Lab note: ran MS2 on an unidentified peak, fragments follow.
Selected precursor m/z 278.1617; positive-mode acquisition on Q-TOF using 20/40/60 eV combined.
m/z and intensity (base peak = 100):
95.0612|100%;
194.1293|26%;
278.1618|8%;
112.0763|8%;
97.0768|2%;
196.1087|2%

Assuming [M+H]+, subtracting the adduct gives 278.1617 - 1.0073 = 277.1544 Da for the neutral.
Of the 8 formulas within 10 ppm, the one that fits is C13H19N5O2 (+2.0 ppm, RDBE 7).
Fragment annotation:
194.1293 C10H16N3O+, loss of C3H4N2O
112.0763 C6H10NO+, loss of C7H10N4O
95.0612 C5H7N2+, loss of C8H13N3O2
Hence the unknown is Cc1noc(C2C(C)OCCN2Cc2nccn2C)n1, corresponding to C13H19N5O2.
